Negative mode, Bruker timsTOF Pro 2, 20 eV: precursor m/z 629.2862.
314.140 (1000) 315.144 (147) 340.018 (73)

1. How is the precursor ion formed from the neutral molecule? [2M-H]-
2. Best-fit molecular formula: C18H21NO4
3. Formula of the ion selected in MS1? C36H41N2O8-
